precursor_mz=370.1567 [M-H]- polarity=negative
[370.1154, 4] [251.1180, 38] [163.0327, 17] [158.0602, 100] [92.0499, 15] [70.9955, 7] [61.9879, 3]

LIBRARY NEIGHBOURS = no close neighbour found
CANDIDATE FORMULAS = C23H21N3O2 (+1.6 ppm), C22H26ClNO2 (-3.3 ppm), C15H25F4N3OS (-4.0 ppm); 37 CHNOPSFCl formulas within 5 ppm
FORMULA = C23H21N3O2
PRECURSOR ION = C23H20N3O2-
FRAGMENTS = 251.1180 C16H15N2O-, 92.0499 C6H6N-
SMILES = CC1(CC(=O)Nc2ccccc2)Nc2ccccc2C(=O)N1c1ccccc1
INSTRUMENT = Orbitrap ID-X
COLLISION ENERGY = 30% (normalized)
